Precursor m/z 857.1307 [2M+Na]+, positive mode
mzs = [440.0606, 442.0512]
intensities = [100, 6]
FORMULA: C20H19NO5S2
INSTRUMENT: Bruker timsTOF Pro 2
COLLISION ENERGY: 60 eV
CCS: 279.9
